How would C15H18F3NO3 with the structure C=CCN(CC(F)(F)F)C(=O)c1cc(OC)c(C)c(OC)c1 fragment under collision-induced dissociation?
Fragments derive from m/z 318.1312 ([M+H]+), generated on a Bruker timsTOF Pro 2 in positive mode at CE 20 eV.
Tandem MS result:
Small, ≤ 5 %: [165.0914, 178.0993]
Medium, 5–30 %: [151.0757 [C9H11O2+], 166.0479 [C6H7F3NO+], 193.1232, 219.1016 [C13H15O3+]]
Large, > 30 %: [179.0707 [C10H11O3+], 318.1318 [C15H19F3NO3+]]
CCS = 168.4
